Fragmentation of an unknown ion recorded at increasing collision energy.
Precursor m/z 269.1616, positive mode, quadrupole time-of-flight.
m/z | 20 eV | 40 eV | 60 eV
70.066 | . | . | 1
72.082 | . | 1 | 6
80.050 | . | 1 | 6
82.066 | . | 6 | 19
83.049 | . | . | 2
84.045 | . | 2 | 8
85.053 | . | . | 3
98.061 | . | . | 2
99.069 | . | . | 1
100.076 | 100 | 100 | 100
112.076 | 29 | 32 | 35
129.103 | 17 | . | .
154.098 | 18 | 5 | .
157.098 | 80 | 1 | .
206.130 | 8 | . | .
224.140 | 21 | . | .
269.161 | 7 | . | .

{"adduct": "[M+H]+", "fragments": "224.140 C11H18N3O2+; 157.098 C7H13N2O2+; 154.098 C7H12N3O+; 129.103 C6H13N2O+; 112.076 C6H10NO+; 100.076 C5H10NO+; 82.066 C5H8N+", "formula": "C12H20N4O3", "smiles": "CCCc1nc(CN2CCOC(C)C2C(N)=O)no1"}
